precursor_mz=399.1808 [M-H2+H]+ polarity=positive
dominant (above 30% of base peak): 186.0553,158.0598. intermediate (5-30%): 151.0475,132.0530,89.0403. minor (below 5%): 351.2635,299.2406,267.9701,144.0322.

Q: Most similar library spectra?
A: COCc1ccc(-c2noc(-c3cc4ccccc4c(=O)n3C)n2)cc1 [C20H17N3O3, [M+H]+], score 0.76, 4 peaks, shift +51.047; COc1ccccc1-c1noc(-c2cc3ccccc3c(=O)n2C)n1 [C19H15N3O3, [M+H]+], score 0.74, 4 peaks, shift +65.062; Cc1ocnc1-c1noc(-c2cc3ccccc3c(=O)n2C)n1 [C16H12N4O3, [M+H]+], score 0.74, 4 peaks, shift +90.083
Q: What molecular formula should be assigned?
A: C24H24N4O2
Q: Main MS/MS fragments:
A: 186.0553 C11H8NO2+; 158.0598 C10H8NO+; 89.0403 C7H5+
Q: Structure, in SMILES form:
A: CN1CC(C(=O)N2CCN(c3cncc4ccccc34)CC2)c2ccccc2C1=O
Q: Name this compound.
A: 4-[4-(isoquinolin-4-yl)piperazine-1-carbonyl]-2-methyl-1,2,3,4-tetrahydroisoquinolin-1-one
Q: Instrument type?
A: Bruker timsTOF Pro 2
Q: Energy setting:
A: 60 eV
Q: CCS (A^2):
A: 201.2
